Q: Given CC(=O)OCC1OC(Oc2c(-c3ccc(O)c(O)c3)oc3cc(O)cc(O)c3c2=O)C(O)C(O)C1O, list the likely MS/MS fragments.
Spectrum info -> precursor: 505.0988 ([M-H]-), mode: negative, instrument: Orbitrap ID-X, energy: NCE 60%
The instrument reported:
[107.0134]=5
[151.0033]=14
[163.0033]=5
[178.9982]=4
[243.0287]=16
[255.0285]=48
[271.0234]=100
[300.0259]=38
